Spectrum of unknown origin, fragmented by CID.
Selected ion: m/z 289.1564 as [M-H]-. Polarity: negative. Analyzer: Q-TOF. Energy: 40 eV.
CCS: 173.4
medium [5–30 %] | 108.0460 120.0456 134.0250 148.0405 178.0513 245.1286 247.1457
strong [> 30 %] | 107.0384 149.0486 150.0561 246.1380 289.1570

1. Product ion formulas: 246.1380 C14H18N2O2-; 150.0561 C8H8NO2-; 107.0384 C6H5NO-
2. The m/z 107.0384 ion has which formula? C6H5NO-
3. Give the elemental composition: C16H22N2O3
4. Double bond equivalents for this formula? 7
5. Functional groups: amide, phenol, benzene ring, long alkyl chain
6. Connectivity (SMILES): CC(=O)Nc1ccc(O)c(C(=O)N2CCCCCCC2)c1
